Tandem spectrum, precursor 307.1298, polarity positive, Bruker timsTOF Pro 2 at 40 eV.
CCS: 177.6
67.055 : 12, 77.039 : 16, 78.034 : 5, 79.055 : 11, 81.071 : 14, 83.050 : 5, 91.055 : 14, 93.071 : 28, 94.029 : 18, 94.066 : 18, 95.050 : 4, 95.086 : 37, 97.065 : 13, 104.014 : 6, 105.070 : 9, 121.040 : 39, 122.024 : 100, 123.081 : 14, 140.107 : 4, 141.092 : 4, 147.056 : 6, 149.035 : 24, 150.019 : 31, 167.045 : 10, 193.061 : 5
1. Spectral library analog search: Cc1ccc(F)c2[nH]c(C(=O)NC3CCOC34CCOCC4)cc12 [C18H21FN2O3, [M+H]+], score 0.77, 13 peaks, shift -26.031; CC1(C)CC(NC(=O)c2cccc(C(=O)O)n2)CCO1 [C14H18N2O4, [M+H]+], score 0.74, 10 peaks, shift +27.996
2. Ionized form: [M+H]+
3. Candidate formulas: C16H14N6O (-1.3 ppm), C15H18N2O5 (+3.1 ppm), C11H22F3O4P (+5.7 ppm), C14H19N4O2P (-6.7 ppm); 40 CHNOPSFCl formulas within 10 ppm
4. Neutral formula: C15H18N2O5
5. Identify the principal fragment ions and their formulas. 150.019 C7H4NO3+, 149.035 C7H5N2O2+, 122.024 C6H4NO2+, 121.040 C6H5N2O+, 95.086 C7H11+, 94.066 C6H8N+, 94.029 C5H4NO+, 93.071 C7H9+
6. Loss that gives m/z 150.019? C8H15NO2
7. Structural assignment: O=C(O)c1cccc(C(=O)NC2CCOC3(CCOC3)C2)n1
8. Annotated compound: 6-({2,6-dioxaspiro[4.5]decan-9-yl}carbamoyl)pyridine-2-carboxylic acid
